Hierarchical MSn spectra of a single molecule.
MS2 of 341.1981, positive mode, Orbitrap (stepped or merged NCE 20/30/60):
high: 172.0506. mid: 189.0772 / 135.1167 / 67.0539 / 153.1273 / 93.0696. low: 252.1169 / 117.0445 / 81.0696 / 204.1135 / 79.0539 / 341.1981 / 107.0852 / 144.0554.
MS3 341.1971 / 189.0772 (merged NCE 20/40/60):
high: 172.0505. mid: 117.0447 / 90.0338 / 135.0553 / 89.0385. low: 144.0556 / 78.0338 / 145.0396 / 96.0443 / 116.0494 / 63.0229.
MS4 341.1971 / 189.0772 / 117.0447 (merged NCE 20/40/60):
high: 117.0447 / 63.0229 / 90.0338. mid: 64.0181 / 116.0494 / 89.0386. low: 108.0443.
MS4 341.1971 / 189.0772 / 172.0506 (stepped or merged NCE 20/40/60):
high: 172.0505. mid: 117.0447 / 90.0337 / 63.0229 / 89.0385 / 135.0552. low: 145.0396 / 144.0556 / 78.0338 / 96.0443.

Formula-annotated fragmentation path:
C19H25N4O2+, minus C10H16O gives C9H9N4O+, minus C2H4N2O gives C7H5N2+
C19H25N4O2+, minus C10H16O gives C9H9N4O+, minus H3N gives C9H6N3O+
1. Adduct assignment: [M+H]+
2. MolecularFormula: C19H24N4O2
3. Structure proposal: O=C(NC1CCOC2(CCCCC2)C1)c1cccnc1-n1cccn1
